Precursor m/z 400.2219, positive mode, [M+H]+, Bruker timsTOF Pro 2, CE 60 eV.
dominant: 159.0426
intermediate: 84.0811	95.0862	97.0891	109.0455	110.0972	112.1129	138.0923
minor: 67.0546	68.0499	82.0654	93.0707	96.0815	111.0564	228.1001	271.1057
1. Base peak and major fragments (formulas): 159.0426 C8H6F3+; 112.1129 C7H14N+; 110.0972 C7H12N+; 97.0891 C6H11N+; 96.0815 C6H10N+; 95.0862 C7H11+; 84.0811 C5H10N+
2. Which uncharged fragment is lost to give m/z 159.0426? C12H23N3O2
3. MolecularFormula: C20H28F3N3O2
4. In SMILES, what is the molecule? CC(C)(O)C1CCCN1C(=O)NC1CCN(Cc2ccc(C(F)(F)F)cc2)C1
5. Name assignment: 2-(2-hydroxypropan-2-yl)-N-(1-{[4-(trifluoromethyl)phenyl]methyl}pyrrolidin-3-yl)pyrrolidine-1-carboxamide
